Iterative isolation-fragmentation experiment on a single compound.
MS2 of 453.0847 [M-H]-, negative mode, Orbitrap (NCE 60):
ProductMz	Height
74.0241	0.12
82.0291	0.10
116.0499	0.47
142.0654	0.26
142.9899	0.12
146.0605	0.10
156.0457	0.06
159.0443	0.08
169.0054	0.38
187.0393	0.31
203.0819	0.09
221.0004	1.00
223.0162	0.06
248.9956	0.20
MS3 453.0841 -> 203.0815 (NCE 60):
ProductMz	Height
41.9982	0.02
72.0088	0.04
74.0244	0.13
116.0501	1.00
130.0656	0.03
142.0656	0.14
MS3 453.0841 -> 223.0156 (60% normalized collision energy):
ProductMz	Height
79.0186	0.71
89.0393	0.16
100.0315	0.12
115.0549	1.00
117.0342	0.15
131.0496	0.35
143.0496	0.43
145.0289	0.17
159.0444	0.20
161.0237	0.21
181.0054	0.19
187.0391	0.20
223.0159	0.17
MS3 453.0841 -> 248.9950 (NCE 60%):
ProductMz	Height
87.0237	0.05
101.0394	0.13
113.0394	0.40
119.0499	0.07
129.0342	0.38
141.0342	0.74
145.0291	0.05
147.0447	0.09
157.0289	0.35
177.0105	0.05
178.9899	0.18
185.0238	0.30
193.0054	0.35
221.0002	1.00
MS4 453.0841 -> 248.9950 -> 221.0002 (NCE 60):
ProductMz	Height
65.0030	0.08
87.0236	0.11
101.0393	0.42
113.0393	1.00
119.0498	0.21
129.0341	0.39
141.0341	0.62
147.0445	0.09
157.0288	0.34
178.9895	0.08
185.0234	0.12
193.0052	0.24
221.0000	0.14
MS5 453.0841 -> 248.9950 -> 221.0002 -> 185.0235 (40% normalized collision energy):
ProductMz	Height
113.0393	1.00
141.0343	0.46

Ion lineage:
C23H18ClN2O6- -(C12H7ClO4)-> C11H11N2O2-
C23H18ClN2O6- -(C11H12N2O2)-> C12H6ClO4- -(CO)-> C11H6ClO3- -(ClH)-> C11H5O3-
1. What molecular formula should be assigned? C23H19ClN2O6
2. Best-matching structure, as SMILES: Cc1c(CC(=O)NC(Cc2c[nH]c3ccccc23)C(=O)O)c(=O)oc2cc(O)c(Cl)cc12
